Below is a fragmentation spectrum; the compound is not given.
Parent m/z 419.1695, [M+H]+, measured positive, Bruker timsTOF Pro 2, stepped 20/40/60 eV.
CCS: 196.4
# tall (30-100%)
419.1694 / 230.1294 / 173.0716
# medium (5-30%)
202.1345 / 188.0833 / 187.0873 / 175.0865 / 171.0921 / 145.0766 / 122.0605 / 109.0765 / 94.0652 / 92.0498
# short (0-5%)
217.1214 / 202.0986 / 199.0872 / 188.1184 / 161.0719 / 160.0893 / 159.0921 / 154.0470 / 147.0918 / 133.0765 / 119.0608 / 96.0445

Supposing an [M+H]+ ion, M works out to 419.1695 - 1.0073 = 418.1622 Da.
Elemental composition C21H21F3N4O2 (+1.3 ppm, RDBE 12), picked from 159 formulas within 10 ppm.
Candidate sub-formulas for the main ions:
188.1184 C11H14N3+, loss of C10H8F3NO2
175.0865 C10H11N2O+, loss of C11H11F3N2O
171.0921 C11H11N2+, loss of C10H11F3N2O2
147.0918 C9H11N2+, loss of C12H11F3N2O2
133.0765 C8H9N2+, loss of C13H13F3N2O2
122.0605 C7H8NO+, loss of C14H14F3N3O
119.0608 C7H7N2+, loss of C14H15F3N2O2
94.0652 C6H8N+, loss of C15H14F3N3O2
92.0498 C6H6N+, loss of C15H16F3N3O2
These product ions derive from CCN(CC(=O)Nc1ccccc1C(F)(F)F)Cc1cc(=O)n2cc(C)ccc2n1, molecular formula C21H21F3N4O2.
